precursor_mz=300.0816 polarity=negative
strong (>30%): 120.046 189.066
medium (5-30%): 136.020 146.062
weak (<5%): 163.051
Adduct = [M-H]-
Formula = C15H15N3O2S
Precursor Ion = C15H14N3O2S-
Fragments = 189.066 C10H9N2O2-, 163.051 C8H7N2O2-, 146.062 C9H8NO-, 120.046 C7H6NO-
Groups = amide; benzene ring; thiazole
Smiles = NC(=O)c1ccc(C(=O)NC2CCc3ncsc3C2)cc1
Instrument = Bruker timsTOF Pro 2
Collision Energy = 40 eV
Ccs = 175.5
